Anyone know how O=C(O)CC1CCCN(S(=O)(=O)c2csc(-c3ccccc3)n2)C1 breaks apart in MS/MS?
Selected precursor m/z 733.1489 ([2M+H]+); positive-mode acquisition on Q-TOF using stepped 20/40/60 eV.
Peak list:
>30%: 367.078 [C16H19N2O4S2+] | 5-30%: 223.985 [C9H6NO2S2+]
